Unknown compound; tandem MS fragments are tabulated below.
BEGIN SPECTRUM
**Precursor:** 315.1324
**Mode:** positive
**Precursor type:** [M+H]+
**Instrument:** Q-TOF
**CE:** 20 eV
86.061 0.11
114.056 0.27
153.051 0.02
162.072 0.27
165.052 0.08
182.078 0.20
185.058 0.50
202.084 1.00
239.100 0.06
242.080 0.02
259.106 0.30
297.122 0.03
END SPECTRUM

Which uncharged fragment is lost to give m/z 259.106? C3H4O. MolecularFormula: C15H17F3N2O2. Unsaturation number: 7. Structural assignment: CCC(=O)NCC(=O)NC1CC1c1ccccc1C(F)(F)F.
